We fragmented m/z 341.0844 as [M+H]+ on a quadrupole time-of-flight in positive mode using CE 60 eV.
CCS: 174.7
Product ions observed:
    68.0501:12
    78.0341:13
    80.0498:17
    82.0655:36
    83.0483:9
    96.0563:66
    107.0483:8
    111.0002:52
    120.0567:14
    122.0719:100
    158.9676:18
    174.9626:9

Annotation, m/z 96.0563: C4H6N3+
Determine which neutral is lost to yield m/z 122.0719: C8H10ClNO2S
Provide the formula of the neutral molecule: C14H17ClN4O2S
How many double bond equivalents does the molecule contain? 8
List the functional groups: secondary amine, benzene ring, aryl chloride
In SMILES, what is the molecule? O=S(=O)(CCNC1CCc2ncnn2C1)c1ccc(Cl)cc1
